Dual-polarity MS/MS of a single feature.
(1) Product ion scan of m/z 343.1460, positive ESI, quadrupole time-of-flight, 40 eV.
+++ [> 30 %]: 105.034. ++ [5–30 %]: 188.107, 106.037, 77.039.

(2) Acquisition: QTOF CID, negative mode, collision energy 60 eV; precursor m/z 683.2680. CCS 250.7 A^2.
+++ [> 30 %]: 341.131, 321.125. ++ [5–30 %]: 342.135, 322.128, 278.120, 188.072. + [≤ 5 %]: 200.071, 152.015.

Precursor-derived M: 342.1387 from 343.1460 as [M+H]+, 342.1376 from 683.2680 as [2M-H]-.
{"formula": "C19H19FN2O3", "fragments": "from the [2M-H]- precursor, 341.131 C19H18FN2O3-; 188.072 C11H10NO2-; 152.015 C7H3FNO2-", "smiles": "O=C(Nc1ccc(O)cc1F)C1CCCN(C(=O)c2ccccc2)C1"}
